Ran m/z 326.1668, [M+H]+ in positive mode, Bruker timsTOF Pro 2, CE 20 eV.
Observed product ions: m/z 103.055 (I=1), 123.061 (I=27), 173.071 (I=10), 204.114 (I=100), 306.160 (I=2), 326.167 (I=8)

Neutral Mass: 325.1590
Candidate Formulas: C13H28ClN3O2S (+1.4 ppm), C19H20FN3O (+1.5 ppm), C13H22F3N3O3 (-5.5 ppm), C14H29ClNO3P (+6.7 ppm); 30 CHNOPSFCl formulas within 10 ppm
Formula: C19H20FN3O
Smiles: Cc1cccn2c(=O)cc(CN(C)C(C)c3ccc(F)cc3)nc12
Name: 2-({[1-(4-fluorophenyl)ethyl](methyl)amino}methyl)-9-methyl-4H-pyrido[1,2-a]pyrimidin-4-one
